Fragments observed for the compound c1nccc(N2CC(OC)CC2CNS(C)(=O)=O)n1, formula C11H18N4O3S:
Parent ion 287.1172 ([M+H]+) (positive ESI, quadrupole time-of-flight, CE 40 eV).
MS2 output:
80.0372	9 C4H4N2+
82.0657	8 C5H8N+
96.0567	13 C4H6N3+
108.0563	27 C5H6N3+
120.0562	86 C6H6N3+
121.0639	100
137.0589	34
146.0716	12 C8H8N3+
147.0793	8
148.0873	19 C8H10N3+
149.0953	35
152.0828	34 C7H10N3O+
160.0878	29 C9H10N3+
179.1059	27
192.1137	16 C10H14N3O+
287.1175	32 C11H19N4O3S+
Collision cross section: 157.6
